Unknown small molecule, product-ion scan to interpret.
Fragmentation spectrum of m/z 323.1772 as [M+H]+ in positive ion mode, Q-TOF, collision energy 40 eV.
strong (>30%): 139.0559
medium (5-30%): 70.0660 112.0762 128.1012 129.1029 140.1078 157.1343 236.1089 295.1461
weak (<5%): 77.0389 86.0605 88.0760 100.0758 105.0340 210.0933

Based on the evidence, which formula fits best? C17H23FN2O3. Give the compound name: 2-(3-fluoro-4-methoxyphenyl)-1-[3-(morpholin-4-yl)pyrrolidin-1-yl]ethan-1-one. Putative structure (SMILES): COc1ccc(CC(=O)N2CCC(N3CCOCC3)C2)cc1F.
